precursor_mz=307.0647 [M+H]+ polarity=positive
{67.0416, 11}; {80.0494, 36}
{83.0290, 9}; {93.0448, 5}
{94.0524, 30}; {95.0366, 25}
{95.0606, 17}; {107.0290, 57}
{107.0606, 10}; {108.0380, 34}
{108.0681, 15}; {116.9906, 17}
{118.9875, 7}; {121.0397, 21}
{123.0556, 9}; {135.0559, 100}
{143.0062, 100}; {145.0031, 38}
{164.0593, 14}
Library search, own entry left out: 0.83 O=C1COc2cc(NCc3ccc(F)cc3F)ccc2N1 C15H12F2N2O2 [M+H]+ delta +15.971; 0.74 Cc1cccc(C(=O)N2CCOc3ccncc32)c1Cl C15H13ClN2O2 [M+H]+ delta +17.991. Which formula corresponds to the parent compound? C15H12ClFN2O2. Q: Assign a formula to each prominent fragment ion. 143.0062 C7H5ClF+, 135.0559 C7H7N2O+, 108.0380 C7H5F+, 107.0290 C7H4F+, 80.0494 C5H6N+. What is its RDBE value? 10. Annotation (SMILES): O=C1COc2cc(NCc3ccc(F)c(Cl)c3)ccc2N1. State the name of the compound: 7-{[(3-chloro-4-fluorophenyl)methyl]amino}-3,4-dihydro-2H-1,4-benzoxazin-3-one. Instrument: Bruker timsTOF Pro 2. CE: 60 eV. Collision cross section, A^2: 172.1.
